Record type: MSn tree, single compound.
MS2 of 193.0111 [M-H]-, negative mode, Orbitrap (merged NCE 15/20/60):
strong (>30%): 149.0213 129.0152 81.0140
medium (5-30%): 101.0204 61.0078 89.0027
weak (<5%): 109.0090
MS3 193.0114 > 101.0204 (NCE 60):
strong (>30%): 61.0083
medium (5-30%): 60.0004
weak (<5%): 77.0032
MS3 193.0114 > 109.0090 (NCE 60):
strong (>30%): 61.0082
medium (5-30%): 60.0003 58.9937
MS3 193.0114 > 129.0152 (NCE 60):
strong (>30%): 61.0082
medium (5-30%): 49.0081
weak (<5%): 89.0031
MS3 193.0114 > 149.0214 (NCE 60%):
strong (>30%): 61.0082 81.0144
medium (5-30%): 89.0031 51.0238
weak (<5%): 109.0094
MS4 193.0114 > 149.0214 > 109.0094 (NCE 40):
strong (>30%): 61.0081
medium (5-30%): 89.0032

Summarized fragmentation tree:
C7H4F3O3- -(C2HFO3)-> C5H3F2-
C7H4F3O3- -(CH2F2O2)-> C6H2FO-
C7H4F3O3- -(CHFO2)-> C6H3F2O-
C7H4F3O3- -(CO2)-> C6H4F3O- -(F2H2)-> C6H2FO-
Neutral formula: C7H5F3O3
Structure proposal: O=C(O)Cc1cc(C(F)(F)F)co1
Annotated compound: 2-[4-(trifluoromethyl)furan-2-yl]acetic acid
